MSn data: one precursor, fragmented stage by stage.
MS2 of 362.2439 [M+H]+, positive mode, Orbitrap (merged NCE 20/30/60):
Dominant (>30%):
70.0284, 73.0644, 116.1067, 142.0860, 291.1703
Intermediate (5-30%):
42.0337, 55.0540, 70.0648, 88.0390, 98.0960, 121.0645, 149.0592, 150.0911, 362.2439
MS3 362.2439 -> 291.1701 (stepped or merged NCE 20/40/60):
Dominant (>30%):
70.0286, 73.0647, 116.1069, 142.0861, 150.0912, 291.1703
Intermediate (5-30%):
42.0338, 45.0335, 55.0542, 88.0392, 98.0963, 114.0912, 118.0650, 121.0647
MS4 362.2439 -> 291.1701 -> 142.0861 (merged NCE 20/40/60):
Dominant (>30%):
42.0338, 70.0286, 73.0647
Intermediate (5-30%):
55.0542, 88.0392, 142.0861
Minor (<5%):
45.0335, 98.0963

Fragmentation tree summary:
C20H32N3O3+ -(C4H9N)-> C16H23N2O3+ -(C9H11NO)-> C7H12NO2+
Formula:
C20H31N3O3
Candidate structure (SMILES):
COc1ccc(C(CNC(=O)N2CCOC(C)(C)C2)N2CCCC2)cc1
